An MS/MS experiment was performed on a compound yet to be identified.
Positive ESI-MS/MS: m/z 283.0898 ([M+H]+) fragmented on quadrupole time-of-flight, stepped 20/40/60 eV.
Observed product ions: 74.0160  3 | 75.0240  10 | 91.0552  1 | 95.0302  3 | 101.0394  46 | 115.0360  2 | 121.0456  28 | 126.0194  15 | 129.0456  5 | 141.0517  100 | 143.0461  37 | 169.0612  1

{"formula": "C13H12F2N2O3", "smiles": "COc1cc(C(=O)NC(C)c2c(F)cccc2F)on1", "name": "N-[1-(2,6-difluorophenyl)ethyl]-3-methoxy-1,2-oxazole-5-carboxamide"}
